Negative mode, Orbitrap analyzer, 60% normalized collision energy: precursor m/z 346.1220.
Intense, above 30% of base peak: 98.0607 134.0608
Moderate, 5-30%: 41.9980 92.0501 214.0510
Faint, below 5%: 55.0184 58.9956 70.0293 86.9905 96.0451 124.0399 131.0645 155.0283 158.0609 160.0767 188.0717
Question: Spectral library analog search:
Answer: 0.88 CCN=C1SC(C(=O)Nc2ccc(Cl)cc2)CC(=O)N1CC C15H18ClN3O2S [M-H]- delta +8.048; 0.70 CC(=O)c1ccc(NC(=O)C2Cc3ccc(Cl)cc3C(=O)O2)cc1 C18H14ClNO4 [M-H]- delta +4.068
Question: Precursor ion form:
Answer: [M-H]-
Question: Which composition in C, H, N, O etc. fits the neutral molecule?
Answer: C17H21N3O3S
Question: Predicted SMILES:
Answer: CCN=C1SC(CC(=O)Nc2ccc(C(C)=O)cc2)C(=O)N1CC
